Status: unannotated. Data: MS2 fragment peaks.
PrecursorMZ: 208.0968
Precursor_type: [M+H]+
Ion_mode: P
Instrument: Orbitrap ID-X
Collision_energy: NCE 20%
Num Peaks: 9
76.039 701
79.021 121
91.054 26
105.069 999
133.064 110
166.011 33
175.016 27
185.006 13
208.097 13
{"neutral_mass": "207.0895", "precursor_ion": "C11H14NO3+", "fragments": "133.064 C9H9O+, 105.069 C8H9+, 76.039 C2H6NO2+", "neutral_losses": "C2H5NO2 (glycine) to 133.064", "diagnostic_ions": "91.054 = benzyl/tropylium", "formula": "C11H13NO3", "smiles": "O=C(O)CNC(=O)CCc1ccccc1", "name": "Phenylpropionylglycine"}
